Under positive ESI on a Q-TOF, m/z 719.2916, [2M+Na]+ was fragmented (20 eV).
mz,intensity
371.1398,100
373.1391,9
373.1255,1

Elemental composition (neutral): C18H24N2O3S. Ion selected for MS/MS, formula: C36H48N4NaO6S2+.
